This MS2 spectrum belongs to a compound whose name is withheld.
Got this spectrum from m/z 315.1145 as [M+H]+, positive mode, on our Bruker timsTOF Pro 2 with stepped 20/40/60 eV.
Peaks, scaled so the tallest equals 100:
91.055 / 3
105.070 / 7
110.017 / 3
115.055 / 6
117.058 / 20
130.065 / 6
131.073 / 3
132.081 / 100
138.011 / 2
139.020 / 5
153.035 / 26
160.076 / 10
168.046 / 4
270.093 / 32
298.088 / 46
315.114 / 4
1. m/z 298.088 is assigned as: C17H13FNO3+
2. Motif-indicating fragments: 91.055 = benzyl/tropylium
3. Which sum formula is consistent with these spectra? C17H15FN2O3
4. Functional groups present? amide; benzene ring; aryl fluoride
5. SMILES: C(Oc1cccc(F)c1C(N)=O)C(=O)N1CCc2ccccc21
